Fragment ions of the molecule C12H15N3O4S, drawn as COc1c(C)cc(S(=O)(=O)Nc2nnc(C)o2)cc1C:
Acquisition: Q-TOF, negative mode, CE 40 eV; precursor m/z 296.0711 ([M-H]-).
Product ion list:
119.0496 [2][C8H7O-] 120.0579 [17] 135.0811 [11][C9H11O-] 136.0528 [21] 160.0644 [18] 183.0121 [20][C8H7O3S-] 184.0201 [17] 199.0437 [19][C9H11O3S-] 224.0265 [100] 239.0503 [17]
